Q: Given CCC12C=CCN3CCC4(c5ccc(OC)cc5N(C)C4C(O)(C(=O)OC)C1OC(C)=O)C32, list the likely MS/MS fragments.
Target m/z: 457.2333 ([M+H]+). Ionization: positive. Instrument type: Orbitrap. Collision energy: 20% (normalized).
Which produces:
m/e,Relative
162.0914,0.045
188.1071,1.000
222.1126,0.041
397.2126,0.433
457.2335,0.850
